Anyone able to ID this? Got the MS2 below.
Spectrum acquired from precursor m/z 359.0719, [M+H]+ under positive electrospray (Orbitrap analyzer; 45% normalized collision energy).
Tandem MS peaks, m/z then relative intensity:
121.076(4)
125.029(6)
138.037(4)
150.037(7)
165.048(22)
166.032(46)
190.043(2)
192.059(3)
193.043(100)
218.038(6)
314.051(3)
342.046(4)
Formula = C17H15ClN4OS
Smiles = Cc1ccnc(Nc2ncc(C(=O)Nc3c(C)cccc3Cl)s2)c1
